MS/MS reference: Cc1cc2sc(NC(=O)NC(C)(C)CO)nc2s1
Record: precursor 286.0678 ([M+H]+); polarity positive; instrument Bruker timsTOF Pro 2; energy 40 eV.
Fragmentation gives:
85.0113 <3>; 112.0225 <13>; 116.9835 <3>; 128.9834 <37>; 143.9944 <24>; 168.9896 <2>; 171.0051 <100>; 196.9845 <12>
